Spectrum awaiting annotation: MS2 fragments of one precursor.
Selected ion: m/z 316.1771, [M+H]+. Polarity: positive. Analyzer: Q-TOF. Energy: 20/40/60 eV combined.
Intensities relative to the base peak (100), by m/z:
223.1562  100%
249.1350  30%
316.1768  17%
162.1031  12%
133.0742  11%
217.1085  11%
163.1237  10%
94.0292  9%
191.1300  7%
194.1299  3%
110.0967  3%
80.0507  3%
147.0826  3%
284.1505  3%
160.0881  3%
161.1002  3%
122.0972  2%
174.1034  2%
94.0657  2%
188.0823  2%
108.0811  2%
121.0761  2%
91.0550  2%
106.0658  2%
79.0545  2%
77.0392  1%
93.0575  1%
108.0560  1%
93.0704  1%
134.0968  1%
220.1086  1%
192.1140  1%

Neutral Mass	315.1695
Precursor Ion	C16H22N5O2+
Fragments	249.1350 C12H17N4O2+; 223.1562 C11H19N4O+; 217.1085 C11H13N4O+; 194.1299 C10H16N3O+; 191.1300 C10H15N4+; 163.1237 C10H15N2+; 162.1031 C9H12N3+; 94.0292 C5H4NO+
Formula	C16H21N5O2
Groups	amide; methoxy; pyrrolidine
Smiles	COCc1n[nH]c(C2CN(C(=O)c3ccc[nH]3)CC2C2CC2)n1
